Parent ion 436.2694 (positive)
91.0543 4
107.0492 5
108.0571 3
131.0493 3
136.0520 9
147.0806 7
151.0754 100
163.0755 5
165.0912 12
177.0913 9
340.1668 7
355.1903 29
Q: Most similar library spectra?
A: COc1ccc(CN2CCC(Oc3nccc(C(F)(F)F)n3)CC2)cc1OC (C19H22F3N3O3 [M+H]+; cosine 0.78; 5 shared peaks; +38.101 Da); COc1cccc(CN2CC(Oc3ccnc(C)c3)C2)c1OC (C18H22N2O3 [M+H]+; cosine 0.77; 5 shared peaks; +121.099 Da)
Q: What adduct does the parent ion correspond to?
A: [M+NH4]+
Q: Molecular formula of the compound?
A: C24H34O6
Q: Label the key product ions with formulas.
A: 355.1903 C22H27O4+; 340.1668 C21H24O4+; 177.0913 C11H13O2+; 165.0912 C10H13O2+; 151.0754 C9H11O2+; 147.0806 C10H11O+; 136.0520 C8H8O2+; 107.0492 C7H7O+
Q: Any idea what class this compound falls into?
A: Lignans, neolignans and related compounds / Dibenzylbutane lignans
Q: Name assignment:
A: Phyllanthin
Q: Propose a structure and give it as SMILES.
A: COc1ccc(CC(COC)C(COC)Cc2ccc(OC)c(OC)c2)cc1OC
Q: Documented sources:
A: Phyllanthus niruri, Phyllanthus amarus, Phyllanthus urinaria, Phyllanthus debilis
Q: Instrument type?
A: Orbitrap ID-X
Q: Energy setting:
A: NCE 15/20/60 merged
